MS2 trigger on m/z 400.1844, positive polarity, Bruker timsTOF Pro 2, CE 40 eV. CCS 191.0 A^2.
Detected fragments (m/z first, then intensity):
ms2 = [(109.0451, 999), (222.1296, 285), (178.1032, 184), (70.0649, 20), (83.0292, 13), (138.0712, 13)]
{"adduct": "[M+H]+", "formula": "C22H23F2N3O2", "name": "N-[(4-fluorophenyl)methyl]-N-({3-[(3-fluorophenyl)methyl]-1,2,4-oxadiazol-5-yl}methyl)oxan-4-amine", "smiles": "Fc1ccc(CN(Cc2nc(Cc3cccc(F)c3)no2)C2CCOCC2)cc1"}
